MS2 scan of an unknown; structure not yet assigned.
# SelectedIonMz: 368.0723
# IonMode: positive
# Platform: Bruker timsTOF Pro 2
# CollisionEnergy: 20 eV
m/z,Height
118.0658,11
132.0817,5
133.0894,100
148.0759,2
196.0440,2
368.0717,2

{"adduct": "[M+H]+", "precursor_ion": "C17H19ClNO4S+", "fragments": "133.0894 C9H11N+, 132.0817 C9H10N+, 118.0658 C8H8N+", "formula": "C17H18ClNO4S", "rdbe": "9", "smiles": "COc1cc(S(=O)(=O)N2c3ccccc3CC2C)c(OC)cc1Cl"}
